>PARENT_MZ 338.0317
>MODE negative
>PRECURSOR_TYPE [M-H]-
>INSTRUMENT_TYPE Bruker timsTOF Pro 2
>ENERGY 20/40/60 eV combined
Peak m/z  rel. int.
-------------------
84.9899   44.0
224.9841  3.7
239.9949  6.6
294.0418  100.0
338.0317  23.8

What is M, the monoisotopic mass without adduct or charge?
339.0388
Possible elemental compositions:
C12H12F3NO5S (+0.4 ppm), C10H15ClN3O6P (+0.8 ppm), C9H20Cl2FN3OS2 (-5.6 ppm); 103 CHNOPSFCl formulas within 10 ppm
Formula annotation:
C12H12F3NO5S
Parent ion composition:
C12H11F3NO5S-
Determine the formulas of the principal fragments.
294.0418 C11H11F3NO3S-, 239.9949 C7H5F3NO3S-, 224.9841 C7H4F3O3S-, 84.9899 CF3O-
Functional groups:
carboxylic acid; sulfonamide; benzene ring; pyrrolidine; trifluoromethyl
Deduced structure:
O=C(O)C1CCN(S(=O)(=O)c2ccccc2OC(F)(F)F)C1
Name:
1-[2-(trifluoromethoxy)benzenesulfonyl]pyrrolidine-3-carboxylic acid
